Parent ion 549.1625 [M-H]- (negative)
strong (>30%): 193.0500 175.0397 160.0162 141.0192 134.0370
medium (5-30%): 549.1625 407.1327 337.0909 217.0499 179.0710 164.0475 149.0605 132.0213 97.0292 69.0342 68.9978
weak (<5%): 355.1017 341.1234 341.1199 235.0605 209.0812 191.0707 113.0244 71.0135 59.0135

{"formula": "C26H30O13", "fragments": "193.0500 C10H9O4-, 175.0397 C10H7O3-, 160.0162 C9H4O3-, 141.0192 C6H5O4-, 134.0370 C8H6O2-", "rdbe": "12", "smiles": "C=CC1C(OC2OC(CO)C(O)C(OC(=O)C=Cc3ccc(O)c(OC)c3)C2O)OC=C2C(=O)OCCC21O", "instrument": "Orbitrap ID-X", "collision_energy": "stepped or merged NCE 20/30/60"}
